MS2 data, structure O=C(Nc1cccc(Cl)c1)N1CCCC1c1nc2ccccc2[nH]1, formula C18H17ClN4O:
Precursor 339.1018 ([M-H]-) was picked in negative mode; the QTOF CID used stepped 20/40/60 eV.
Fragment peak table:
117.046:23[C7H5N2-] 131.061:3[C8H7N2-] 142.041:8[C8H4N3-] 158.073:12[C9H8N3-] 186.104:100[C11H12N3-]
